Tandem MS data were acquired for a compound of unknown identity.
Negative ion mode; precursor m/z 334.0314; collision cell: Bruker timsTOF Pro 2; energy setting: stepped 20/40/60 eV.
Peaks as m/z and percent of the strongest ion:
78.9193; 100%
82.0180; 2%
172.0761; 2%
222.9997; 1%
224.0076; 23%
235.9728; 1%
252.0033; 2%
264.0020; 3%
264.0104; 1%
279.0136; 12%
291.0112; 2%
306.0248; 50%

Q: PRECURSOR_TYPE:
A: [M-H]-
Q: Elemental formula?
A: C13H14BrN5O
Q: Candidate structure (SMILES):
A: Cc1cc(Br)c2c(c1)CN(C(=O)Cn1cnnn1)CC2
